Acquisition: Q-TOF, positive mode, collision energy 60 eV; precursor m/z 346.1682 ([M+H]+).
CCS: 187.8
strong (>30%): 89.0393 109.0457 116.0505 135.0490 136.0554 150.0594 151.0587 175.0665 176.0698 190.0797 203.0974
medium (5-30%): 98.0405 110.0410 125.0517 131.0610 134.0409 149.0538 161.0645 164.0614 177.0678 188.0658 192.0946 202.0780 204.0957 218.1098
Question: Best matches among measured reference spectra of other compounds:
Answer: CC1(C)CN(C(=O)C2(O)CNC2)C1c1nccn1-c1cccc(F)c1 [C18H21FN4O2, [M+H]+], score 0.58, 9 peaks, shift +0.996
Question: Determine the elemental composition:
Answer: C17H20FN5O2
Question: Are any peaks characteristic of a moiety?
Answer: 109.0457 = fluorobenzyl
Question: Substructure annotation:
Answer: amide, benzene ring, aryl fluoride
Question: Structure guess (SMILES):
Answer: CC(OCC1CC1)C(=O)Nc1cc(-n2nnnc2C2CC2)ccc1F
